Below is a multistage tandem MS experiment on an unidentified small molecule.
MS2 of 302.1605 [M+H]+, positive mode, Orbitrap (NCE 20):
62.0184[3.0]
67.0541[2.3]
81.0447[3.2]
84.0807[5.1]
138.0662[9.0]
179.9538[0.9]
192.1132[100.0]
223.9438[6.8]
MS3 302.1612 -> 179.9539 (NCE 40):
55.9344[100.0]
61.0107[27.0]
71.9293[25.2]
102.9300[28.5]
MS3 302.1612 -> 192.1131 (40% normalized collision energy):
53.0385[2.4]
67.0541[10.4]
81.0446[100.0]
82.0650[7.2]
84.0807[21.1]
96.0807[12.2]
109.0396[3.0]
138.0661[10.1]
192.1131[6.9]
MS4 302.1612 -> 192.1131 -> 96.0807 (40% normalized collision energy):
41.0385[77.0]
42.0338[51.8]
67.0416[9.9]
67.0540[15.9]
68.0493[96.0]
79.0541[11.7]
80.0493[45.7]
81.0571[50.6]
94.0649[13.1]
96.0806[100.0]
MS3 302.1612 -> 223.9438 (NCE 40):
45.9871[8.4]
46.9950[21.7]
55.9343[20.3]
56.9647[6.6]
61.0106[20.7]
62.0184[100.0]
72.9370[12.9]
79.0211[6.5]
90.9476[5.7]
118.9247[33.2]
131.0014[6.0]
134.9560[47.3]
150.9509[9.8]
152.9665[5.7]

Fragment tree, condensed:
C15H20N5O2+ -(C5H6N2O)-> C10H14N3O+ -(C4H4N2O)-> C6H10N+
What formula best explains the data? C15H19N5O2. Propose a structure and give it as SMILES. Cc1ccc(OC2CCCN(C(=O)Cn3cccn3)C2)nn1.
